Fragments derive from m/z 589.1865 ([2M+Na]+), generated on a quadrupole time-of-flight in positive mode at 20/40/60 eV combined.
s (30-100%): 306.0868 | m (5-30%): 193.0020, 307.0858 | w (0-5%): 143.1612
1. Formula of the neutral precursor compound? C14H18ClNO3
2. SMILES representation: Cc1cccc(C(=O)N(CCC(=O)O)C(C)C)c1Cl
3. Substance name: 3-[1-(2-chloro-3-methylphenyl)-N-(propan-2-yl)formamido]propanoic acid
